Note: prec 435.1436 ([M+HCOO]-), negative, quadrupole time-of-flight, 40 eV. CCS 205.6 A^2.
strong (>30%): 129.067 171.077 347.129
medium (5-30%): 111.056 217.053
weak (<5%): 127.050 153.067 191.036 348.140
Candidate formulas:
C19H23ClN4O3 (-1.2 ppm), C14H23ClF4N4O2 (+2.1 ppm), C13H23FN8OS2 (+8.6 ppm), C18H24F2O7 (-9.3 ppm); 134 CHNOPSFCl formulas within 10 ppm
What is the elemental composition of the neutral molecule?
C19H23ClN4O3
Exercise: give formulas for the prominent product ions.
347.129 C17H20ClN4O2-, 217.053 C12H10ClN2-, 171.077 C7H11N2O3-, 129.067 C5H9N2O2-, 111.056 C5H7N2O-
Equivalents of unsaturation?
10
Deduced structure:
CC(=O)N1CC(O)CC1C(=O)NC(C)c1cnn(-c2ccc(Cl)cc2)c1C
